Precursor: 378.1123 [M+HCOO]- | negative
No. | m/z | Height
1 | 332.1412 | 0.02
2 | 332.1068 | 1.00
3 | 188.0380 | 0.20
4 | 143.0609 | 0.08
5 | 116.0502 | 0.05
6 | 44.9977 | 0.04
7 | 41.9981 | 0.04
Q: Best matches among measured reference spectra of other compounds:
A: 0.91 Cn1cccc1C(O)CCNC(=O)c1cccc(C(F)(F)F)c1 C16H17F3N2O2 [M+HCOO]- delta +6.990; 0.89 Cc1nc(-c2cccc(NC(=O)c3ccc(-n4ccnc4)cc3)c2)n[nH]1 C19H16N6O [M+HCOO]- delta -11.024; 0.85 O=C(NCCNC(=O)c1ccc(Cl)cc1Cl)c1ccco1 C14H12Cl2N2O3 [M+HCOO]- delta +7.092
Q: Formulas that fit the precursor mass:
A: C16H19N3O3S (-1.8 ppm), C11H22F2NO6P (-3.6 ppm), C9H25ClN5O2PS (-4.2 ppm); 35 CHNOPSFCl formulas within 5 ppm
Q: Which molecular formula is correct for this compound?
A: C16H19N3O3S
Q: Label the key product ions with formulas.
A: 332.1068 C16H18N3O3S-, 188.0380 C7H10NO3S-, 143.0609 C9H7N2-, 41.9981 CNO-
Q: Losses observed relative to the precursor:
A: CH2O2 (formic acid from the adduct) to 332.1068
Q: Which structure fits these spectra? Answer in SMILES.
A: O=C(NCC1CCCS(=O)(=O)C1)c1ccnn1-c1ccccc1
Q: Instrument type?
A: Orbitrap ID-X
Q: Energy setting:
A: 20% (normalized)
